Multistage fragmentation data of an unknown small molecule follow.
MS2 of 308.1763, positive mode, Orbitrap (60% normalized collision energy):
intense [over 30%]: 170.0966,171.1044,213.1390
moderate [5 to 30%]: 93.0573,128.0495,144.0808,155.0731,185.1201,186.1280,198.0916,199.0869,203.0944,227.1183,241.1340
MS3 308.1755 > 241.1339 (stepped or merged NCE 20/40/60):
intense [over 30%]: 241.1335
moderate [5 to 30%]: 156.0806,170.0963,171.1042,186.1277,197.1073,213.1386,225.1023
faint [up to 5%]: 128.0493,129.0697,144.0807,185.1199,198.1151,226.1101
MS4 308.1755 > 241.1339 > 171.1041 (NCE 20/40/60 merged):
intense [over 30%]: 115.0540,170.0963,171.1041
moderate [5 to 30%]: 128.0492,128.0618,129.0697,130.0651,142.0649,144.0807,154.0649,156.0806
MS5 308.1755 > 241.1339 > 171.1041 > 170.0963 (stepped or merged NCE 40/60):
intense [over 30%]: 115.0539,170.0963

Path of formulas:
C19H22N3O+ -(C4H5N)-> C15H17N2O+ -(C3H4NO)-> C12H13N+ -(H)-> C12H12N+
Question: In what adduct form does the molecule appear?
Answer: [M+H]+
Question: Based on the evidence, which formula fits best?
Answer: C19H21N3O
Question: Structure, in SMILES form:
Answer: CC(C)c1cc(C(=O)NCCn2cccc2)c2ccccc2n1
